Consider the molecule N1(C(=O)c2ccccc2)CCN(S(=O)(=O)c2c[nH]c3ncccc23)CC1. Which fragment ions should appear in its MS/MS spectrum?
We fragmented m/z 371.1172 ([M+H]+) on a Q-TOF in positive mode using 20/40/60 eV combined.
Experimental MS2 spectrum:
strong (>30%): 105.0344 [C7H5O+]
medium (5-30%): 77.0399 [C6H5+] 133.0406 181.0074 [C7H5N2O2S+] 191.1184 [C11H15N2O+] 371.1182 [C18H19N4O3S+]
weak (<5%): 117.0454 [C7H5N2+]
Ion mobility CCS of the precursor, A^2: 186.8
